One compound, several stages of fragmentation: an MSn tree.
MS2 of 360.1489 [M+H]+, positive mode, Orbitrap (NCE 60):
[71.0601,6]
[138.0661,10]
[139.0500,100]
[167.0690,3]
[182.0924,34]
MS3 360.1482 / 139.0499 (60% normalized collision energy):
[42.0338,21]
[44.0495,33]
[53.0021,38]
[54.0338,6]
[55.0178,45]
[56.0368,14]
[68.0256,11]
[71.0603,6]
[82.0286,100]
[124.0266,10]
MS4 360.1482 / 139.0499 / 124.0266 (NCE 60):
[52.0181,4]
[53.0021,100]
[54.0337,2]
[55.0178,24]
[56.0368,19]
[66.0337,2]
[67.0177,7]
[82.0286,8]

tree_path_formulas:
C17H22N5O2S+, minus C11H15N3S gives C6H7N2O2+, minus CH3 gives C5H4N2O2+
Formula: C17H21N5O2S
Smiles: COc1nn(C)cc1C(=O)NCCn1nc(C)c(-c2cccs2)c1C
